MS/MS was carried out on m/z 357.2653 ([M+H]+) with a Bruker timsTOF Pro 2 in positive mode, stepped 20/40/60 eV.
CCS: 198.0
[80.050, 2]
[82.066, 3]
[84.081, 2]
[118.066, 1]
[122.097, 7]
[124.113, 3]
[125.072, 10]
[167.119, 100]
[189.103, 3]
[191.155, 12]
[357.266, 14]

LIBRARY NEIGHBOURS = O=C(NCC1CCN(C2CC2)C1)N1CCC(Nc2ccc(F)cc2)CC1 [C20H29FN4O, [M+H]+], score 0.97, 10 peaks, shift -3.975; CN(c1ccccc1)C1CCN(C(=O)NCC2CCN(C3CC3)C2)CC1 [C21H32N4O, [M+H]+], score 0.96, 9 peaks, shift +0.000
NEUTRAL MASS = 356.2576
FORMULA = C21H32N4O
FRAGMENTS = 191.155 C12H19N2+, 167.119 C9H15N2O+, 125.072 C6H9N2O+, 122.097 C8H12N+
RDBE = 8
GROUPS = tertiary amine, aniline nitrogen, urea, benzene ring, piperidine, pyrrolidine
SMILES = Cc1cccc(NC2CCN(C(=O)NCC3CCN(C4CC4)C3)CC2)c1
